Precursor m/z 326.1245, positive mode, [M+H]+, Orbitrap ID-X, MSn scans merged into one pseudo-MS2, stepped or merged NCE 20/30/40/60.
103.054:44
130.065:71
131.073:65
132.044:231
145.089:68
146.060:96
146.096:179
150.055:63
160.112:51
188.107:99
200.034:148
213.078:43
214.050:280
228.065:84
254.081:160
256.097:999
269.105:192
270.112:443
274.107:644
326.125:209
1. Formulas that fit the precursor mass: C14H17F2N5S (-0.2 ppm), C16H15N5O3 (-0.8 ppm), C11H15F4N5O2 (+3.2 ppm), C15H19NO7 (+3.3 ppm); 23 CHNOPSFCl formulas within 5 ppm
2. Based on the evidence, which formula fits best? C16H15N5O3
3. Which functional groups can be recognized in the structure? ketone; benzene ring; pyridine
4. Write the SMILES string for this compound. CC1n2c(=O)c(C(=O)c3nn[nH]n3)c(O)c3cccc(c32)C1(C)C
5. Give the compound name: 6-hydroxy-1,1,2-trimethyl-5-(1H-tetraazol-5-ylcarbonyl)-1,2-dihydro-4H-pyrrolo[3,2,1-ij]quinolin-4-one
